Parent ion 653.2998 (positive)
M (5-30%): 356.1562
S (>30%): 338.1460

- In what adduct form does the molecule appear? [2M+Na]+
- Elemental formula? C15H20F3N3O
- Instrument: Bruker timsTOF Pro 2
- Which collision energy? stepped 20/40/60 eV
- CCS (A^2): 257.7
